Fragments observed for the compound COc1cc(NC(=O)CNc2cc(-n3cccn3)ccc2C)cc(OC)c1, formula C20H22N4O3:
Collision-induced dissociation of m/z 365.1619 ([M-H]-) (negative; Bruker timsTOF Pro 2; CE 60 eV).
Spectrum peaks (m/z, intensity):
TALL at m/z 137.0482	94.0305.
MEDIUM at m/z 122.0251	149.0118	95.0139	152.0717 [C8H10NO2-]	108.0461 [C6H6NO-].
SHORT at m/z 164.0349 [C8H6NO3-].
CCS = 200.4
